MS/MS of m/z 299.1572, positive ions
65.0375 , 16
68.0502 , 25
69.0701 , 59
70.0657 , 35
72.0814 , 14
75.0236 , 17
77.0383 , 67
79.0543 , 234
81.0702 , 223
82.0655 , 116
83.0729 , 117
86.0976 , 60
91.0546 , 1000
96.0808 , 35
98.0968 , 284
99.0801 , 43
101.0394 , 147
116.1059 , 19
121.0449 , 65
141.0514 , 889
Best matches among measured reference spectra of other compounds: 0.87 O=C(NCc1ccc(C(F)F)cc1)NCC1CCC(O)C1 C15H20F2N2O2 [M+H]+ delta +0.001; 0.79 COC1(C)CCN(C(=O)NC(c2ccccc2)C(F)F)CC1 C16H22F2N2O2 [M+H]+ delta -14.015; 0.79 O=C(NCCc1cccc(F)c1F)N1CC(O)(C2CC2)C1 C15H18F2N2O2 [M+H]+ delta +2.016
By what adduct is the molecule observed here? [M+H]+
Determine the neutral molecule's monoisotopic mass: 298.1493
What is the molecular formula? C15H20F2N2O2
Looking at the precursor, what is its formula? C15H21F2N2O2+
Assign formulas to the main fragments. 141.0514 C8H7F2+; 98.0968 C6H12N+; 91.0546 C7H7+; 81.0702 C6H9+; 79.0543 C6H7+
How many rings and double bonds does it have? 6
Which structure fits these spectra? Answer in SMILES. CC1(C)OCCC1NC(=O)NCc1ccc(C(F)F)cc1
Compound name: 1-{[4-(difluoromethyl)phenyl]methyl}-3-(2,2-dimethyloxolan-3-yl)urea
MS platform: Bruker timsTOF Pro 2
CE: 60 eV
CCS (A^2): 167.0
